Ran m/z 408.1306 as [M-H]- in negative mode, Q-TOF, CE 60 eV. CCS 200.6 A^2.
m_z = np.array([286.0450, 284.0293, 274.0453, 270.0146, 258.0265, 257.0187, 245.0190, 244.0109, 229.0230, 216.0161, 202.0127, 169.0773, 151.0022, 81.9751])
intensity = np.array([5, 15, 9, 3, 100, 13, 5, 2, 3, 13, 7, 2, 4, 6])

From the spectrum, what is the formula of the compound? C21H20FN5OS
Name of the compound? 6-(4-fluorophenyl)-2-{[3-(1H-pyrazol-5-yl)piperidin-1-yl]methyl}-3H,4H-thieno[3,2-d]pyrimidin-4-one
Identify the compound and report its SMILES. O=c1[nH]c(CN2CCCC(c3ccn[nH]3)C2)nc2cc(-c3ccc(F)cc3)sc12
